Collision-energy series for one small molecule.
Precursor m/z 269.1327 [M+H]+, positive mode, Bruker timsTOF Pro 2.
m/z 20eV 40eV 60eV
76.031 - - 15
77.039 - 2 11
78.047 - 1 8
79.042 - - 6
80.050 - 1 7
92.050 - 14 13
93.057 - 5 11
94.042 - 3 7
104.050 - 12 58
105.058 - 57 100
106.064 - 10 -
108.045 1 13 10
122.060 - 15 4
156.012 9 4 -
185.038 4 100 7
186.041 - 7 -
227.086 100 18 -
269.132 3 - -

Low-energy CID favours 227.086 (C10H15N2O2S+), whereas high-energy CID favours 105.058 (C7H7N+).
FRAGMENTS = 227.086 C10H15N2O2S+; 185.038 C7H9N2O2S+; 105.058 C7H7N+; 104.050 C7H6N+; 93.057 C6H7N+; 92.050 C6H6N+; 77.039 C6H5+; 76.031 C6H4+
FORMULA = C13H20N2O2S
SMILES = C=CCCNc1ccc(S(=O)(=O)NC(C)C)cc1
NAME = 4-[(but-3-en-1-yl)amino]-N-(propan-2-yl)benzene-1-sulfonamide
